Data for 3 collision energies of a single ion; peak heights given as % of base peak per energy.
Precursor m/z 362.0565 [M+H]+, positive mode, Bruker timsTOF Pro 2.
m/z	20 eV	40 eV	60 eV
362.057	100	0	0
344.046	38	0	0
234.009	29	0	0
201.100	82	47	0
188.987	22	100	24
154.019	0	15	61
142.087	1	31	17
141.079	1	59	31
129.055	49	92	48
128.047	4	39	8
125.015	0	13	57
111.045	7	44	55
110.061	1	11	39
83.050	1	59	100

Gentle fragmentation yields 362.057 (C15H18Cl2NO5+) as the main ion, while stronger fragmentation makes 83.050 (C5H7O+) the main ion.
Which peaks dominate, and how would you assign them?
344.046 C15H16Cl2NO4+, 234.009 C9H10Cl2NO2+, 201.100 C9H15NO4+, 188.987 C8H7Cl2O+, 142.087 C7H12NO2+, 141.079 C7H11NO2+, 129.055 C6H9O3+, 128.047 C6H8O3+
Anyone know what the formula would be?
C15H17Cl2NO5
SMILES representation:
O(c1ccc(Cl)cc1Cl)C(C)C(=O)NC1(CC(=O)O)CCOC1
